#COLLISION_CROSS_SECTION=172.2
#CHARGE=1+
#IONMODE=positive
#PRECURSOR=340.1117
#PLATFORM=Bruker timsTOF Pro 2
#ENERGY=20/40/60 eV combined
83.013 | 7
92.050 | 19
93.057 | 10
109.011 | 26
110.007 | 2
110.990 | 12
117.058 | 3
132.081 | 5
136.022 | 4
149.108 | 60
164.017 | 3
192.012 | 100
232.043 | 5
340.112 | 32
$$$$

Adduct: [M+H]+
Formula: C18H17N3O2S
Smiles: O=C(Cc1coc(-c2cccs2)n1)N(Cc1ccccn1)C1CC1
Name: N-cyclopropyl-N-[(pyridin-2-yl)methyl]-2-[2-(thiophen-2-yl)-1,3-oxazol-4-yl]acetamide
